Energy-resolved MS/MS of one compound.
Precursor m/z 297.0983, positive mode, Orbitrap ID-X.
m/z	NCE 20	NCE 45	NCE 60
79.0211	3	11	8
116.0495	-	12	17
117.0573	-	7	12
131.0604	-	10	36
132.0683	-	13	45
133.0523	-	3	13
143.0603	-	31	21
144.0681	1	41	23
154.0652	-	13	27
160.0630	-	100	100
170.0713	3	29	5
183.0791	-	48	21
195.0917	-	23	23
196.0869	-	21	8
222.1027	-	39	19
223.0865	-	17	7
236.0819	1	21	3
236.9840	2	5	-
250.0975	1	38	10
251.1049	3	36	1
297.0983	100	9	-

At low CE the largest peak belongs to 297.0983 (C15H13N4O3+); by high CE, 160.0630 (C9H8N2O+) is largest.
- Determine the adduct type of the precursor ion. [M+H]+
- Annotated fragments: 251.1049 C15H13N3O+, 250.0975 C15H12N3O+, 236.0819 C14H10N3O+, 222.1027 C14H12N3+, 160.0630 C9H8N2O+, 154.0652 C11H8N+, 144.0681 C9H8N2+, 143.0603 C9H7N2+
- Elemental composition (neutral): C15H12N4O3
- Candidate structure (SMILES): Cc1cc([N+](=O)[O-])cnc1Oc1ccc(-n2cccn2)cc1
